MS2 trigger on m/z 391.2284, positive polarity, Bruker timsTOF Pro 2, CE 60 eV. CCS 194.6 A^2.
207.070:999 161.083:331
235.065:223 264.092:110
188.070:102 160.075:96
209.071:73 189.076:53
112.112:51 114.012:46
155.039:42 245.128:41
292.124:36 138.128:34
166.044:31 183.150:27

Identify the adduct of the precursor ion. [M+H]+. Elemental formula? C19H30N6OS. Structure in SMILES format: CSc1nc2nc(C)c(CC(=O)NCCCN3CCCCC3C)c(C)n2n1.
